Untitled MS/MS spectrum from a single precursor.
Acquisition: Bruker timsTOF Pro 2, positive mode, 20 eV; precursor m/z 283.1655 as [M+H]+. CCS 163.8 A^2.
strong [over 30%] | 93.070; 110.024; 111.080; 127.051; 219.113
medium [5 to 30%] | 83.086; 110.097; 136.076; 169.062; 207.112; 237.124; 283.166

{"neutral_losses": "C2H6O (ethanol) to 237.124", "formula": "C14H22N2O4", "rdbe": "5", "smiles": "O=C(NC1(CO)CC(OCC)C1(C)C)c1cc(C)on1"}
